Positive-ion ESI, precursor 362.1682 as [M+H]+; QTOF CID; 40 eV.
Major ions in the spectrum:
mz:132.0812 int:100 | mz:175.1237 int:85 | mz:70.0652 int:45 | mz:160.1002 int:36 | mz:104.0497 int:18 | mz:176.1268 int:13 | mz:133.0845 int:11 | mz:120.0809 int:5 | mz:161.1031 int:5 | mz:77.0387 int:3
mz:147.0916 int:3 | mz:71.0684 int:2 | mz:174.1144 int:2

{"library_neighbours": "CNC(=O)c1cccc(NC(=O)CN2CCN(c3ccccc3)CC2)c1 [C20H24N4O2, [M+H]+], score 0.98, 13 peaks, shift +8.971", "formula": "C19H21F2N3O2", "fragments": "132.0812 C9H10N+, 104.0497 C7H6N+, 70.0652 C4H8N+", "groups": "amide; tertiary amine; aniline nitrogen; benzene ring; piperazine", "smiles": "O=C(CN1CCN(c2ccccc2)CC1)Nc1ccccc1OC(F)F", "name": "N-[2-(difluoromethoxy)phenyl]-2-(4-phenylpiperazin-1-yl)acetamide"}
